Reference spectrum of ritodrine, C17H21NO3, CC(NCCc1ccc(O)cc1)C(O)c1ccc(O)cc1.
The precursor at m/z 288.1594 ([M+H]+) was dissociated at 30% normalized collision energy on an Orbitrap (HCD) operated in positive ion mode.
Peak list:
121.0645 (999, C8H9O+), 150.0911 (545, C9H12NO+), 270.1482 (152, C17H20NO2+), 93.0696 (33, C7H9+), 133.0645 (31, C9H9O+)
